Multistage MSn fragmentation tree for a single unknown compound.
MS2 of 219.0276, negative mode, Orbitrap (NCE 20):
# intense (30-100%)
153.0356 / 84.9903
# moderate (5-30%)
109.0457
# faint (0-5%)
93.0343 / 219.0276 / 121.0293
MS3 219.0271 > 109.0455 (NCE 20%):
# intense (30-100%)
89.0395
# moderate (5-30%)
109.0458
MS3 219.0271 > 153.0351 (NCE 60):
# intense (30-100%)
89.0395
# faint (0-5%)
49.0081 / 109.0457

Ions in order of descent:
C9H6F3O3- -(CF2O)-> C8H6FO2-
1. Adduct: [M-H]-
2. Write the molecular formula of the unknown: C9H7F3O3
3. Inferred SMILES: O=C(O)c1ccc(COC(F)(F)F)cc1
4. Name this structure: 4-[(TRIFLUOROMETHOXY)METHYL]BENZOIC ACID
